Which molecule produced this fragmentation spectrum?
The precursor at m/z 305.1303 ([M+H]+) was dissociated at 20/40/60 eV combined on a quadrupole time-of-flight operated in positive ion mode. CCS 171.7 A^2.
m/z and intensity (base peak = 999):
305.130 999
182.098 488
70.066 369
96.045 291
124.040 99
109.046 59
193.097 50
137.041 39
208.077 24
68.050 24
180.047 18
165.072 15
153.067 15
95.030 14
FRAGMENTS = 193.097 C10H13N2O2+, 182.098 C10H13FNO+, 137.041 C8H6FO+, 109.046 C7H6F+, 70.066 C4H8N+
DIAGNOSTIC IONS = 109.046 = fluorobenzyl, 70.066 = pyrrolinium (proline/pyrrolidine immonium)
FORMULA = C16H17FN2O3
SMILES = Cc1cc(CC(=O)N2CCC(Oc3cccc(F)c3)C2)no1
